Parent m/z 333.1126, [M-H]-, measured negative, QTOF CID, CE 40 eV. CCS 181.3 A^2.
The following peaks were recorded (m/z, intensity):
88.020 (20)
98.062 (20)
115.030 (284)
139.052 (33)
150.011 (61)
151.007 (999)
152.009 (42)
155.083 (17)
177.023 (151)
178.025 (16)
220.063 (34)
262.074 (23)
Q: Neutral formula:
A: C16H19ClN4O2
Q: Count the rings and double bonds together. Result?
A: 9
Q: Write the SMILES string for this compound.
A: c1(N2CCN(C3(C(N)=O)CCOC3)CC2)ccc(C#N)c(Cl)c1
